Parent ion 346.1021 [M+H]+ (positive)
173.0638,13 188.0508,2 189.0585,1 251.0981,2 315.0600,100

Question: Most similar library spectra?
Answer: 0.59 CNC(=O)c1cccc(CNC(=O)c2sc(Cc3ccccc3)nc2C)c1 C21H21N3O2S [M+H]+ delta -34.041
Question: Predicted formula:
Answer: C17H16FN3O2S
Question: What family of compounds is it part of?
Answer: Substituted pyrroles
Question: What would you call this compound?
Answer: Vonoprazan
Question: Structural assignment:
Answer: Fc1ccccc1-c1cc(CNC)cn1S(=O)(=O)c1cccnc1
Question: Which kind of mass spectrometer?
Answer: Orbitrap ID-X
Question: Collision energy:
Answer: NCE 15
